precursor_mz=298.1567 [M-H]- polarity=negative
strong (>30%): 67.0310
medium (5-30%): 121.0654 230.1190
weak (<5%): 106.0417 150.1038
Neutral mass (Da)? 299.1634. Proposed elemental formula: C17H21N3O2. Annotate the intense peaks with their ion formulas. 230.1190 C14H16NO2-, 121.0654 C8H9O-, 67.0310 C3H3N2-. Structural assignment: CCc1ccc(C(=O)N2CCC(n3ccnc3)CC2)c(O)c1. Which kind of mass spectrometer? Bruker timsTOF Pro 2. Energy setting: 40 eV. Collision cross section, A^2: 177.7.
